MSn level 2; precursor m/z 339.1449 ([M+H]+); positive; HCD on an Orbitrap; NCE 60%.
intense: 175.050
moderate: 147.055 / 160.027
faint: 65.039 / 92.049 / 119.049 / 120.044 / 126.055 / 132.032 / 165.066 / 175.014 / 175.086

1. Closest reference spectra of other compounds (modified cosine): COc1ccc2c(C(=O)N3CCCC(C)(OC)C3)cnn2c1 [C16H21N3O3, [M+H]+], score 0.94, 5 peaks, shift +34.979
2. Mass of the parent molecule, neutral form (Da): 338.1379
3. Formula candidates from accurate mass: C16H20F2N4S (-0.1 ppm), C18H18N4O3 (-0.8 ppm), C13H19ClN8O (+1.7 ppm), C13H21F3N4OS (-3.5 ppm), C12H24Cl2N6O (-3.7 ppm); 27 CHNOPSFCl formulas within 5 ppm
4. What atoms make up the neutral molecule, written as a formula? C18H18N4O3
5. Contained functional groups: amide; methoxy; benzene ring; pyridine; pyrazole
6. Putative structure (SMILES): COc1ccn2ncc(C(=O)NC(Cc3ccccc3)C(N)=O)c2c1
